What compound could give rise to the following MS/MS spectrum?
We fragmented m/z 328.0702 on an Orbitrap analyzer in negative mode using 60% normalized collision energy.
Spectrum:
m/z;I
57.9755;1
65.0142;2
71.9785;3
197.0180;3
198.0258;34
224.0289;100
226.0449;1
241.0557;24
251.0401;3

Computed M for [M-H]-: 328.0702 + 1.0073 = 329.0775
The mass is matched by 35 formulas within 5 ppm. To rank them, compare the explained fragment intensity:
C9H14F3N5O3S +1.6 ppm, 100%
C15H15N5S2 +1.8 ppm, 100%
C7H16F5N5S2 +2.3 ppm, 79%
Parsimony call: C15H15N5S2 (+1.8 ppm, RDBE 11) beats C9H14F3N5O3S, which covers the fragments equally but needs more heteroatom kinds.
Fragment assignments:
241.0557 C12H9N4S-, loss of C3H5NS
224.0289 C12H6N3S-, loss of C3H8N2S
Suggested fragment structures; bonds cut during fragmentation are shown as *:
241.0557 *NNc1ncnc2scc(-c3ccccc3)c12
224.0289 *Nc1ncnc2scc(-c3ccccc3)c12
The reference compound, CCNC(=S)NNc1ncnc2scc(-c3ccccc3)c12, has the formula C15H15N5S2.
